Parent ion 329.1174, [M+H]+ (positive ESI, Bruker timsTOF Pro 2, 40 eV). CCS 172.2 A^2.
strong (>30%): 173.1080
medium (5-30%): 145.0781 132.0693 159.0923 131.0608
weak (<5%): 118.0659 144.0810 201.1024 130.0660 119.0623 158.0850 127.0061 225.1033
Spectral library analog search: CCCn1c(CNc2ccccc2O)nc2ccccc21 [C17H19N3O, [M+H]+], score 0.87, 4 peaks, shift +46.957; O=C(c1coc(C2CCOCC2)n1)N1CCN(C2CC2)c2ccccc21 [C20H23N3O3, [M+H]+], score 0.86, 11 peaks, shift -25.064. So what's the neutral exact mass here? 328.1091. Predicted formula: C17H17ClN4O. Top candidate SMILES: Cc1ncc(Cl)c(C(=O)N2CCN(C3CC3)c3ccccc32)n1. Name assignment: 1-(5-chloro-2-methylpyrimidine-4-carbonyl)-4-cyclopropyl-1,2,3,4-tetrahydroquinoxaline.
